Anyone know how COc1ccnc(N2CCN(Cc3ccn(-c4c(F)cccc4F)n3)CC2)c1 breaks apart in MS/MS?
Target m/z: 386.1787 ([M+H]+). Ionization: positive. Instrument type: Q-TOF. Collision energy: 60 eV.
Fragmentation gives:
151.0873:100[C8H11N2O+] 193.0579:62[C10H7F2N2+] 108.0450:37[C6H6NO+] 140.0314:36 153.0393:35 108.0689:16 166.0471:16 177.1030:14[C10H13N2O+] 136.0642:12 173.0518:10 149.0717:8[C8H9N2O+] 120.0251:7
CCS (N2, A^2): 186.2
